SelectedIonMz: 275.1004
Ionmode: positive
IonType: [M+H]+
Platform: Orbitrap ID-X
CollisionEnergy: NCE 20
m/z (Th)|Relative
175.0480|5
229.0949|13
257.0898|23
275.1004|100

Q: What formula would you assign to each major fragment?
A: 257.0898 C12H12F3N2O+; 229.0949 C11H12F3N2+; 175.0480 C7H6F3N2+
Q: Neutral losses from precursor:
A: H2O (water) to 257.0898; CH2O2 (formic acid (or H2O + CO)) to 229.0949
Q: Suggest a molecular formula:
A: C12H13F3N2O2
Q: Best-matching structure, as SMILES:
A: O=C(O)C1CCN(c2ccc(C(F)(F)F)cn2)CC1
